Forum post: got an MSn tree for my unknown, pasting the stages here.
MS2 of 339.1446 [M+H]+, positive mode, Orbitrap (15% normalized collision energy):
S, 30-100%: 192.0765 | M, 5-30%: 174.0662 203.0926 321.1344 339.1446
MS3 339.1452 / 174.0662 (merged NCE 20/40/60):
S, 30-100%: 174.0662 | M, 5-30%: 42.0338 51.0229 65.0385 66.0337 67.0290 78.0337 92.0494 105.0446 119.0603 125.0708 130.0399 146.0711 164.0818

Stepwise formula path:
C18H19N4O3+, minus C9H11NO2 gives C9H8N3O+
What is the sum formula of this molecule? C18H18N4O3
Give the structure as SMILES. Cc1cc(C)n2ncc(C(=O)NCC(C(=O)O)c3ccccc3)c2n1
